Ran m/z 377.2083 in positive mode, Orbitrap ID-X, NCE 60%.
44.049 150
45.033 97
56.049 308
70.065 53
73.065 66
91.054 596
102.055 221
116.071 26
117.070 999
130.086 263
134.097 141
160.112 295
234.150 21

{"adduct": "[M+H]+", "neutral_mass": "376.1998", "formula": "C20H28N2O5", "rdbe": "8", "class": "Organic acids and derivatives > Carboxylic acids and derivatives > Amino acids, peptides, and analogues", "groups": "carboxylic acid; ester; amide; secondary amine; benzene ring; pyrrolidine", "name": "enalapril", "smiles": "CCOC(=O)C(CCc1ccccc1)NC(C)C(=O)N1CCCC1C(=O)O"}
